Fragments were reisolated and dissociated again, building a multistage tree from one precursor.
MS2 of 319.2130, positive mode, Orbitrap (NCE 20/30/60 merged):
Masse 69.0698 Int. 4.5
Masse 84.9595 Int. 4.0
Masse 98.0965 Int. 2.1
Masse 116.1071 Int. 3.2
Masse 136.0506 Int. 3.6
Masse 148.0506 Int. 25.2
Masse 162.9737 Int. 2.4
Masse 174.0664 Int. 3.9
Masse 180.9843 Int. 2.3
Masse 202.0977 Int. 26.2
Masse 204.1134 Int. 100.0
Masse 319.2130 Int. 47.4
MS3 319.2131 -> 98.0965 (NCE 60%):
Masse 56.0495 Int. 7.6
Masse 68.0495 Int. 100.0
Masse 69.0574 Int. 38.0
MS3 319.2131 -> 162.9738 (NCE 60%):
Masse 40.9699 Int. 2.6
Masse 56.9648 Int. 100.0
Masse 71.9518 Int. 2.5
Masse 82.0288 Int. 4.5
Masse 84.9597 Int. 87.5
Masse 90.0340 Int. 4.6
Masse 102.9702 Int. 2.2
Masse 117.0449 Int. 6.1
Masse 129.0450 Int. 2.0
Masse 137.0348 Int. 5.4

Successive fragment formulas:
C17H27N4O2+ -(C11H15N3O2)-> C6H12N+
{"adduct": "[M+H]+", "formula": "C17H26N4O2", "smiles": "CCC1(O)CCN(C(=O)Nc2ccc(N3CCCCC3)nc2)C1"}
